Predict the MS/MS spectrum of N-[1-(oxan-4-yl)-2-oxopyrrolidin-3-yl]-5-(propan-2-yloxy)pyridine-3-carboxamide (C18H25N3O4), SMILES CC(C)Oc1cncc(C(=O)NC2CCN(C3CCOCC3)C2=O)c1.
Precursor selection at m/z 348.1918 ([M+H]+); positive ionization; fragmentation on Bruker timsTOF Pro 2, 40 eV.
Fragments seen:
mz,intensity
122.024,100
94.029,43
165.066,31
84.045,25
168.102,17
83.050,15
204.077,9
164.071,8
222.088,6
86.061,6
121.040,6
85.066,6
288.135,5
306.147,4
206.093,4
114.092,3
177.066,3
150.043,2
176.083,2
150.092,2
